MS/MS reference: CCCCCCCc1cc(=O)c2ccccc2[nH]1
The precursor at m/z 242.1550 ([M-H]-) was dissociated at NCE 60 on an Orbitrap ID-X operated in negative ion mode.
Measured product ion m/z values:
242.1542 ... 37 = C16H20NO-; 170.0604 ... 21 = C11H8NO-; 158.0603 ... 18 = C10H8NO-; 157.0526 ... 100 = C10H7NO-; 144.0448 ... 5 = C9H6NO-; 143.0370 ... 11 = C9H5NO-
